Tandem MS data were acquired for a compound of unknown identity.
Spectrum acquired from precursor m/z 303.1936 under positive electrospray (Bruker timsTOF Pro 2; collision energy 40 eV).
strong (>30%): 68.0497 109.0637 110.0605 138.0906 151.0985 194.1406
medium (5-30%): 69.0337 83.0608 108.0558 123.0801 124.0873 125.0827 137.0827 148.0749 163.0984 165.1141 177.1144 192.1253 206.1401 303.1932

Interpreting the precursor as [M+H]+ gives M = 303.1936 - 1.0073, i.e. 302.1863 Da.
Mass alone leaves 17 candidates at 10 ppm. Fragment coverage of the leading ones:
C12H23FN6O2 -1.1 ppm, 85%
C15H22N6O +2.7 ppm, 99%
C14H26N2O5 +7.1 ppm, 88%
Given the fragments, C15H22N6O is the most plausible formula (+2.7 ppm; RDBE 8).
Fragment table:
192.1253 C9H14N5+, loss of C6H9NO
177.1144 C9H13N4+, loss of C6H10N2O
165.1141 C8H13N4+, loss of C7H10N2O
151.0985 C7H11N4+, loss of C8H12N2O
137.0827 C6H9N4+, loss of C9H14N2O
125.0827 C5H9N4+, loss of C10H14N2O
110.0605 C6H8NO+, loss of C9H15N5
108.0558 C5H6N3+, loss of C10H17N3O
68.0497 C4H6N+, loss of C11H17N5O
Substructure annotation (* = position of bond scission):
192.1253 *N1CCN(c2cc(C)nc(N)n2)CC1
125.0827 *N(*)c1cc(C)nc(N)n1
110.0605 *Cc1c(C)noc1C
108.0558 *c1cc(C)nc(N)n1
Solution: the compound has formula C15H22N6O and SMILES Cc1cc(N2CCN(Cc3c(C)noc3C)CC2)nc(N)n1.
